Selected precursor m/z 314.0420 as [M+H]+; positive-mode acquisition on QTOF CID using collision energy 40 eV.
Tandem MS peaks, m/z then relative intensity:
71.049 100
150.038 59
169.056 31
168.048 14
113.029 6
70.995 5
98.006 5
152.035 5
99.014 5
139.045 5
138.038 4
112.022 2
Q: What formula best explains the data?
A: C14H13ClFNO2S
Q: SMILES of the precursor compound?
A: s1cc(COc2cccc(Cl)c2F)nc1C1CCCO1
